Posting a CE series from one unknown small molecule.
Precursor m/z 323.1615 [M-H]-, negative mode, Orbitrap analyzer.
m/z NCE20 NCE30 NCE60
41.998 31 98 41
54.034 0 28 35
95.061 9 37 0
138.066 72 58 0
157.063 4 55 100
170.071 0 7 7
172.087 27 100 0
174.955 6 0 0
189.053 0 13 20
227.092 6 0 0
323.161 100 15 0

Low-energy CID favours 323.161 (C17H19N6O-), whereas high-energy CID favours 157.063 (C9H7N3-).
FRAGMENTS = 172.087 C10H10N3-; 157.063 C9H7N3-; 138.066 C6H8N3O-; 95.061 C5H7N2-; 54.034 C3H4N-; 41.998 CNO-
FORMULA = C17H20N6O
SMILES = c1(C(=O)NCCc2nnc(-c3ccccc3)n2C)cc(C)nn1C
